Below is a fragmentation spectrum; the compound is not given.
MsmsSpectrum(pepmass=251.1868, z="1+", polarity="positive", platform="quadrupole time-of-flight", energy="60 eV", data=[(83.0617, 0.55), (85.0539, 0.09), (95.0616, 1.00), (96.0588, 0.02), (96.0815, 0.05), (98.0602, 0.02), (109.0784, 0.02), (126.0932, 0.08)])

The [M+H]+ assignment implies a neutral mass of 251.1868 - 1.0073 = 250.1795 Da.
Note: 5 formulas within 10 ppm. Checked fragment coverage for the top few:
C13H22N4O +0.6 ppm, 99%
C10H23FN4O2 -3.9 ppm, 61%
C11H27N2O2P -6.0 ppm, 62%
C13H22N4O is favoured by the fragmentation data (+0.6 ppm; RDBE 5).
Given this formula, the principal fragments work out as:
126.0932 C7H12NO+, loss of C6H11N3
96.0815 C6H10N+, loss of C7H13N3O
95.0616 C5H7N2+, loss of C8H16N2O
85.0539 C4H7NO+, loss of C9H16N3
83.0617 C4H7N2+, loss of C9H16N2O
Interpreted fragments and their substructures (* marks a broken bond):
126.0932 *C1CN(C2CC2)CCO1
96.0815 *CCN(C*)C1CC1
95.0616 *Cc1cncn1C
85.0539 *C1CN(*)CCO1
Verdict: Cn1cncc1CNCC1CN(C2CC2)CCO1 (formula C13H22N4O).
